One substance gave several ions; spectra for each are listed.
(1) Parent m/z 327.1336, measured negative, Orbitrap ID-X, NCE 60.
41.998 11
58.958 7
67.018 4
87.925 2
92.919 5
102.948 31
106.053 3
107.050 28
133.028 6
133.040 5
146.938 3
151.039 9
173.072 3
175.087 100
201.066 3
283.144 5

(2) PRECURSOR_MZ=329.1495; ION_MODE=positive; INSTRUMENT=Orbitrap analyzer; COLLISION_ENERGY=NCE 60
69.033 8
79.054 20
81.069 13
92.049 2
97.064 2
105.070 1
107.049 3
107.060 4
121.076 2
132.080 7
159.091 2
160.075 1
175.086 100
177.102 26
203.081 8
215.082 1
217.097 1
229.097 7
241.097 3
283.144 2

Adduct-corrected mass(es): 328.1409 from 327.1336 as [M-H]-, 328.1422 from 329.1495 as [M+H]+.
Q: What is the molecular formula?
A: C18H20N2O4
Q: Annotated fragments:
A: from the [M-H]- precursor, 175.087 C10H11N2O-, 151.039 C8H7O3-, 133.028 C8H5O2-, 107.050 C7H7O-, 41.998 CNO-
Q: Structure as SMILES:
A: O=C(O)C1CC=CCC1C(=O)Nc1ccc(N2CCCC2=O)cc1
